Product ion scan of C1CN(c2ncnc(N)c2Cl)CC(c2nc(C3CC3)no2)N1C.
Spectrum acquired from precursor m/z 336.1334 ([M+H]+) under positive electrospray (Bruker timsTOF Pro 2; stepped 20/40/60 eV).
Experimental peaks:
m/z,rel. int.,Ion
82.0658,14,C5H8N+
98.0842,3,C5H10N2+
142.0175,3,C5H5ClN3+
145.0282,8,C4H6ClN4+
157.0287,7,C5H6ClN4+
169.0284,12,C6H6ClN4+
171.0438,3,C6H8ClN4+
183.0437,2,C7H8ClN4+
190.1093,3,C9H12N5+
191.1162,2,
195.0434,7,C8H8ClN4+
211.0622,3,
226.0859,100,C9H13ClN5+
336.1335,18,C14H19ClN7O+
